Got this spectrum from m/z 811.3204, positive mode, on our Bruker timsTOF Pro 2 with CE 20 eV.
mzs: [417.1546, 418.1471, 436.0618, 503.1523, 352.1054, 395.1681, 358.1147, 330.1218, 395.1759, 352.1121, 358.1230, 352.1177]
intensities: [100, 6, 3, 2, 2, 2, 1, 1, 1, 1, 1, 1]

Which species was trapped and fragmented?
[2M+Na]+
Proposed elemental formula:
C21H22N4O4
What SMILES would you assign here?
C(=O)(CN(CC)C(=O)CNc1ccc(C#N)cc1)Nc1ccc2c(c1)OCCO2
Compound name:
2-[(4-cyanophenyl)amino]-N-{[(2,3-dihydro-1,4-benzodioxin-6-yl)carbamoyl]methyl}-N-ethylacetamide
